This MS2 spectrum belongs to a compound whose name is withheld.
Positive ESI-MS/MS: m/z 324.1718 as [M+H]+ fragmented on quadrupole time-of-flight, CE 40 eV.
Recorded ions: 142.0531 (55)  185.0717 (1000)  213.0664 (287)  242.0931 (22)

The [M+H]+ assignment implies a neutral mass of 324.1718 - 1.0073 = 323.1645 Da.
formula_candidates=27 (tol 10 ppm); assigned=C19H21N3O2; error=+3.5 ppm; rdbe=11
Peak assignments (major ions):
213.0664 C12H9N2O2+, loss of C7H13N
185.0717 C11H9N2O+, loss of C8H13NO
142.0531 C9H6N2+, loss of C10H16NO2
Matched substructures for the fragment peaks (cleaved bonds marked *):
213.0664 *C(=O)c1nn(-c2ccccc2)c(C)cc1=O
185.0717 *c1nn(-c2ccccc2)c(C)cc1=O
Annotated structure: 3-{6,6-dimethyl-3-azabicyclo[3.1.0]hexane-3-carbonyl}-6-methyl-1-phenyl-1,4-dihydropyridazin-4-one (C19H21N3O2), Cc1cc(=O)c(C(=O)N2CC3C(C2)C3(C)C)nn1-c1ccccc1
The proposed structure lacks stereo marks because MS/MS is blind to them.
